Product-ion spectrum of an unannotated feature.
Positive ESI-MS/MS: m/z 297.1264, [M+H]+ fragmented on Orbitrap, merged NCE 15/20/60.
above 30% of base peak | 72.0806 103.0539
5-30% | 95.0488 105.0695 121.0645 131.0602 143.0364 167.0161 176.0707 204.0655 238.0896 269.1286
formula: C14H20N2O3S
smiles: C=Cc1ccc(S(=O)(=O)N(CCC)CC(=O)NC)cc1
